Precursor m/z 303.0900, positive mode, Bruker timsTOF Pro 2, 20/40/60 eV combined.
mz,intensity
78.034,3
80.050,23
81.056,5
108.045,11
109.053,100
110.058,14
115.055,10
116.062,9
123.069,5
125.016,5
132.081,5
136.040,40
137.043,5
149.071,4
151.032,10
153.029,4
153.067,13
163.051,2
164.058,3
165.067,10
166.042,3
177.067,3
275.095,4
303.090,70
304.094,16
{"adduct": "[M+H]+", "diagnostic_ions": "125.016 = chlorobenzyl", "formula": "C16H15ClN2O2", "rdbe": "10", "groups": "amide; benzene ring; pyridine; aryl chloride", "smiles": "c1(Cl)cccc(C2CC2NC(=O)c2ccn(C)c(=O)c2)c1"}
